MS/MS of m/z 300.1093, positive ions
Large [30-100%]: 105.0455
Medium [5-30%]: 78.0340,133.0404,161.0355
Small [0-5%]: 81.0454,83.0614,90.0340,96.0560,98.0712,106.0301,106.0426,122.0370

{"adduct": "[M+H]+", "neutral_mass": "299.1018", "formula": "C14H13N5O3", "smiles": "O=C1CCC(c2noc(-c3cccc4[nH]c(=O)[nH]c34)n2)CN1", "instrument": "Bruker timsTOF Pro 2", "collision_energy": "60 eV", "ccs": "160.7"}
